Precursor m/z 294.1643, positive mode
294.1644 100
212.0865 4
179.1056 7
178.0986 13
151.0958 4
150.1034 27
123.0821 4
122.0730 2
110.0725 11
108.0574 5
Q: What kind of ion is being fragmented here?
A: [M+H]+
Q: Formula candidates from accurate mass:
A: C12H24FN3O2S (-1.0 ppm), C15H23N3OS (+2.9 ppm), C14H25ClFNO2 (+4.2 ppm), C11H23N3O6 (-5.7 ppm), C16H24NO2P (+8.7 ppm); 17 CHNOPSFCl formulas within 10 ppm
Q: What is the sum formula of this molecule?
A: C15H23N3OS
Q: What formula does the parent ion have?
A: C15H24N3OS+
Q: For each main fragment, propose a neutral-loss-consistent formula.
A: 212.0865 C9H14N3OS+; 179.1056 C9H13N3O+; 178.0986 C9H12N3O+; 150.1034 C8H12N3+; 110.0725 C5H8N3+
Q: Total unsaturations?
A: 6
Q: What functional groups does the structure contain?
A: lactam; thioether; pyrazole
Q: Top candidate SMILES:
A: Cn1cc(N2CCCC(SCCC3CCC3)C2=O)cn1
Q: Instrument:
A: Bruker timsTOF Pro 2
Q: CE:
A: stepped 20/40/60 eV
Q: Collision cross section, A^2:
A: 180.4
